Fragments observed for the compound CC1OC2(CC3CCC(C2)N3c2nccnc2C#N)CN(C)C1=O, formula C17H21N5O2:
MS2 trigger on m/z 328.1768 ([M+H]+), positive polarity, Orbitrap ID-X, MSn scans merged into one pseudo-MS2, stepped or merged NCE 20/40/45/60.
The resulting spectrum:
strong (>30%): 328.1770 [C17H22N5O2+]
medium (5-30%): 58.0651 [C3H8N+] 79.0542 [C6H7+] 105.0698 [C8H9+] 108.0807 [C7H10N+] 133.0510 [C6H5N4+] 136.1121 [C9H14N+] 197.0825 [C11H9N4+] 225.1136 [C13H13N4+] 256.1557 [C14H18N5+]
weak (<5%): 51.0229 [C4H3+] 55.0178 [C3H3O+] 58.0287 [C2H4NO+] 77.0385 [C6H5+] 86.0599 [C4H8NO+] 94.0651 [C6H8N+] 96.0807 [C6H10N+] 183.0668 [C10H7N4+] 208.1332 [C12H18NO2+] 243.1244 [C13H15N4O+]
